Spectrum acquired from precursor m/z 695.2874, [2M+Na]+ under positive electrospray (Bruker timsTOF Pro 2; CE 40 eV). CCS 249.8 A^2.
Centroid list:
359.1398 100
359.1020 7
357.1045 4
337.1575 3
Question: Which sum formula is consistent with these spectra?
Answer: C17H21FN2O4
